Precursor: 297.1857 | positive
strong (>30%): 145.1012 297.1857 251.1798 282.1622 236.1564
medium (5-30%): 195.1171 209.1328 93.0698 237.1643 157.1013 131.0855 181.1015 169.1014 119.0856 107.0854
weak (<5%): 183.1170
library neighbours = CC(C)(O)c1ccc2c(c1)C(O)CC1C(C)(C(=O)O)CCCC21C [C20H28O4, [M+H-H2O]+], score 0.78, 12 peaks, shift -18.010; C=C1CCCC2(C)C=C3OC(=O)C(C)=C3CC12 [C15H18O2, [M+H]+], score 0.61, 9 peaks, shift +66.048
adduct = [M+H-2H2O]+
neutral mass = 332.1988
candidate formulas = C20H28O4 (+2.4 ppm), C18H33FS2 (-3.7 ppm), C8H23F3N10O (-3.9 ppm), C15H29ClN4O2 (+5.0 ppm); 11 CHNOPSFCl formulas within 5 ppm
formula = C20H28O4
fragments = 282.1622 C19H22O2+, 251.1798 C19H23+, 145.1012 C11H13+
instrument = Orbitrap ID-X
collision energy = NCE 30%
